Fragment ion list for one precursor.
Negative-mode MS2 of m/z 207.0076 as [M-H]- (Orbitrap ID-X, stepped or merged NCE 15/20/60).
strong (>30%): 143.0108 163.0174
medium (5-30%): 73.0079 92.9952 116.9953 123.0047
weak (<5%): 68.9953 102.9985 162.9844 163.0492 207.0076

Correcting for [M-H]-, the parent compound comes out at 207.0076 + 1.0073 = 208.0149 Da.
Within 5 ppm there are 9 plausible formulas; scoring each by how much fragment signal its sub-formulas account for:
C8H4F4O2 +0.6 ppm, 99%
C7H5N4O2P -0.7 ppm, 55%
C5H8N2O5S -2.5 ppm, 52%
Alternative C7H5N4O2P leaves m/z 143.0108 unexplained; C8H4F4O2 annotates it as C7H2F3-.
Fragment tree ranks C8H4F4O2 first (+0.6 ppm, RDBE 5).
Explaining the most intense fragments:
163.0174 C7H3F4-, loss of carbon dioxide (CO2)
143.0108 C7H2F3-, loss of CHFO2
123.0047 C7HF2-, loss of CH2F2O2
73.0079 C6H-, loss of C2H2F4O2
Proposed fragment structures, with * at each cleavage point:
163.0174 *c1c(F)cccc1C(F)(F)F
These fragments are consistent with 2-Fluoro-6-(trifluoromethyl)benzoic acid, C8H4F4O2 (c1(C(=O)O)c(F)cccc1C(F)(F)F).
